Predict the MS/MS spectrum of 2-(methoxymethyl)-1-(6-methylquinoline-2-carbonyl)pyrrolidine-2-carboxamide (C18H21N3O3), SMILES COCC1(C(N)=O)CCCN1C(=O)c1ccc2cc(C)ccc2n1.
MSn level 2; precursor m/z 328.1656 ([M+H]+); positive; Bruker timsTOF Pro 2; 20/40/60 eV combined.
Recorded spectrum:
115.0549 8
116.0513 4
140.0501 3 C10H6N+
142.0663 100 C10H8N+
160.0766 2
170.0609 6 C11H8NO+
223.1238 4 C15H15N2+
255.1501 3 C16H19N2O+
283.1459 78 C17H19N2O2+
296.1404 5 C17H18N3O2+
311.1414 3 C18H19N2O3+
328.1664 2 C18H22N3O3+
